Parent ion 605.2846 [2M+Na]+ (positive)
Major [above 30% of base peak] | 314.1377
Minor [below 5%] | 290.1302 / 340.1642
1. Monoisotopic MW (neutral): 291.1471
2. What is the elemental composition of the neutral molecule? C16H21NO4
3. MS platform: Bruker timsTOF Pro 2
4. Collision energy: stepped 20/40/60 eV
5. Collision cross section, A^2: 241.1
